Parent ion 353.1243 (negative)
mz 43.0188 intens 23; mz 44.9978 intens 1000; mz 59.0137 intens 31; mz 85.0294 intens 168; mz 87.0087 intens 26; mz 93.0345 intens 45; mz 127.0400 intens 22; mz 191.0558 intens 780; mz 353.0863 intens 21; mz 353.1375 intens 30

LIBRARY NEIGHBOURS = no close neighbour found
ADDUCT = [M+HCOO]-
FORMULA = C16H20O6
CLASS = Lipids and lipid-like molecules > Prenol lipids > Terpene lactones
SMILES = C=CC12COC(=O)C(=C)C1C(O)C(C(=C)C(=O)OC)C(O)C2
NAME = 12-Methoxyvernolepin
INSTRUMENT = Orbitrap ID-X, MSn scans merged into one pseudo-MS2
COLLISION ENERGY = NCE 15/20/40/60 merged
